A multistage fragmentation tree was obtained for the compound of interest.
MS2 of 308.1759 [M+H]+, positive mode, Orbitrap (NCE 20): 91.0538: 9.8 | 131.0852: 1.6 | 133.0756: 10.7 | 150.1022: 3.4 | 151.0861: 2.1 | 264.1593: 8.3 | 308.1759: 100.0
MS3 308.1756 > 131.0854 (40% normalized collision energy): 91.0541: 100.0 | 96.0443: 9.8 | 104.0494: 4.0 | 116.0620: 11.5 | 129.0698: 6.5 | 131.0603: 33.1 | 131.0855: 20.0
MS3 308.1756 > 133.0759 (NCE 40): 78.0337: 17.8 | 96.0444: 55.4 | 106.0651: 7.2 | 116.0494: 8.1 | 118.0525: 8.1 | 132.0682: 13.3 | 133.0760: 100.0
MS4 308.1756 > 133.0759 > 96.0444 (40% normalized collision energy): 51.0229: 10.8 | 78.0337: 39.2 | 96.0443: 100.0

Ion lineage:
C19H22N3O+ -(C9H11N3O)-> C10H11+
C19H22N3O+ -(C11H13NO)-> C8H9N2+
1. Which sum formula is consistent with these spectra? C19H21N3O
2. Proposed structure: O=C(NC1CN(c2ccccn2)C1)C1CCCc2ccccc21
